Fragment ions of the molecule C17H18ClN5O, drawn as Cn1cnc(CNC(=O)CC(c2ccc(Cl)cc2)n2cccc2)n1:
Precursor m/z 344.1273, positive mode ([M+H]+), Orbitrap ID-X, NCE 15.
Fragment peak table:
96.055;29,113.082;453,114.066;88,139.061;456,155.092;82,165.010;257,190.042;302,232.052;71,235.074;132,259.074;82,277.085;999,326.116;96,344.126;389
